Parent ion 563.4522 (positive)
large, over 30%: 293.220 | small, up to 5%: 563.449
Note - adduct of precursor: [2M+Na]+. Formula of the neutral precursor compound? C15H30N2O2. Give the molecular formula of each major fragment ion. 293.220 C15H30N2NaO2+. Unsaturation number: 2. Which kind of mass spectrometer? Bruker timsTOF Pro 2. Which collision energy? stepped 20/40/60 eV. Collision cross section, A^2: 242.7.
